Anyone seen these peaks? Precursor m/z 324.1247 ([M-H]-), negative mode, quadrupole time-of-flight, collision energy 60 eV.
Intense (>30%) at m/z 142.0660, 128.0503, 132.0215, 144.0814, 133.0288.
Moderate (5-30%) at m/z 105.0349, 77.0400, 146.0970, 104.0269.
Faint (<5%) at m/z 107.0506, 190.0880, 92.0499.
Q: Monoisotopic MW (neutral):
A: 325.1314
Q: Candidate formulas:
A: C19H19NO4 (+1.7 ppm), C9H18ClF2N9 (-6.8 ppm), C10H18F3N7S (+7.2 ppm); 44 CHNOPSFCl formulas within 10 ppm
Q: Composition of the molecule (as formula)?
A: C19H19NO4
Q: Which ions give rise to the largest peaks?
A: 144.0814 C10H10N-, 142.0660 C10H8N-, 133.0288 C8H5O2-, 132.0215 C8H4O2-, 128.0503 C9H6N-
Q: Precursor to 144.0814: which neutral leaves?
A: C9H8O4
Q: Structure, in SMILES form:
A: c1cccc2c1N(C(=O)Cc1ccc(O)cc1)CCC2CC(=O)O
